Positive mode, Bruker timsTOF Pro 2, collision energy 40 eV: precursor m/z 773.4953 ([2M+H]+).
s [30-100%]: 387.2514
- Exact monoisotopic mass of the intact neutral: 386.2430
- what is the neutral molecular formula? C20H30N6O2
- Formula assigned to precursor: C40H61N12O4+
- Fragment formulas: 387.2514 C20H31N6O2+
